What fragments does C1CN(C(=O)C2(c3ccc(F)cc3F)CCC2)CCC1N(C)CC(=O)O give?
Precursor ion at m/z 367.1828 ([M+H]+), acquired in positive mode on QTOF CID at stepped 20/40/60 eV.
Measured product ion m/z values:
strong (>30%): 167.0676 127.0362 367.1839
medium (5-30%): 278.1362 139.0361
weak (<5%): 147.0612 119.0294 152.0438
CCS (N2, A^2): 182.1
